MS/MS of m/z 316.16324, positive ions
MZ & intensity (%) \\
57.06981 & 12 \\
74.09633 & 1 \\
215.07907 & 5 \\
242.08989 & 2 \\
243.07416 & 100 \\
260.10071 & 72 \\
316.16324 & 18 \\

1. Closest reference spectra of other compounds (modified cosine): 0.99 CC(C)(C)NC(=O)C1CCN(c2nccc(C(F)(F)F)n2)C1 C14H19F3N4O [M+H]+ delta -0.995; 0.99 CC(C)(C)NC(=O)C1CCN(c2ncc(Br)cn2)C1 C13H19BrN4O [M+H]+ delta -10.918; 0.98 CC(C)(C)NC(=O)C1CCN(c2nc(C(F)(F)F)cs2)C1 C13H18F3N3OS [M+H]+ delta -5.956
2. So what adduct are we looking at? [M+H]+
3. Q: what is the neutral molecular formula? C15H20F3N3O
4. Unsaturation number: 6
5. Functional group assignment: amide; pyridine; pyrrolidine; trifluoromethyl
6. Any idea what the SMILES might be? CC(C)(C)NC(=O)C1CCN(c2cccc(C(F)(F)F)n2)C1
7. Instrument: Orbitrap ID-X
8. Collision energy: NCE 30%
